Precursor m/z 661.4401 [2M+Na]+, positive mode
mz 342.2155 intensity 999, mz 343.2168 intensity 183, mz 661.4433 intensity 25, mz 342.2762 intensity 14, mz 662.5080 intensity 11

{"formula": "C18H29N3O2", "fragments": "342.2155 C18H29N3NaO2+", "rdbe": "6", "instrument": "Bruker timsTOF Pro 2", "collision_energy": "stepped 20/40/60 eV", "ccs": "272.3"}
